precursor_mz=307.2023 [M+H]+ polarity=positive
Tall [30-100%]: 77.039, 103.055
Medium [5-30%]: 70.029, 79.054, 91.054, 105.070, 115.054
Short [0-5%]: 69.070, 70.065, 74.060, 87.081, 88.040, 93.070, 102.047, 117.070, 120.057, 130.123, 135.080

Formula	C17H26N2O3
Diagnostic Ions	91.054 = benzyl/tropylium, 77.039 = phenyl
Smiles	CCC1(C)CN(C(=O)NC(COC)c2ccccc2)CCO1
Instrument	Bruker timsTOF Pro 2
Collision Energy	60 eV
Ccs	174.9
